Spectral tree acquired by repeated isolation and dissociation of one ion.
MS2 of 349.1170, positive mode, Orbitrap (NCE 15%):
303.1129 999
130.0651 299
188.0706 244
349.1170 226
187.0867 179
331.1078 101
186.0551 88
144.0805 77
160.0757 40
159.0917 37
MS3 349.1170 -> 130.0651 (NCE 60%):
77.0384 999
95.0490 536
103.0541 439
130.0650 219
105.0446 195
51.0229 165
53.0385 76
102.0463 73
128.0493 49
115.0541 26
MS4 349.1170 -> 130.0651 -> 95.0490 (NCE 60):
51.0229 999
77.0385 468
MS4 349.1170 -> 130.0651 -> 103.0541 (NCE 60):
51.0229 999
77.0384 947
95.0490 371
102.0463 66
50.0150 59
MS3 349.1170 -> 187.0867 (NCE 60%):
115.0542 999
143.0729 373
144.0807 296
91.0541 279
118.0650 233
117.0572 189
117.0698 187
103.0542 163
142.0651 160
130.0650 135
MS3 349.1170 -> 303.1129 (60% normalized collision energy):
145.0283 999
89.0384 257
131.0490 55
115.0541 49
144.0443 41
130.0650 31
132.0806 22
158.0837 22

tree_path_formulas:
C20H17N2O4+ -(C11H9NO4)-> C9H8N+ -(CHN)-> C8H7+
C20H17N2O4+ -(C9H6O3)-> C11H11N2O+
C20H17N2O4+ -(CH2O2)-> C19H15N2O2+
ADDUCT	[M+H]+
FORMULA	C20H16N2O4
CLASS	Amino acids, peptides, and analogues
SMILES	O=C(NC(Cc1c[nH]c2ccccc12)C(=O)O)c1cc2ccccc2o1
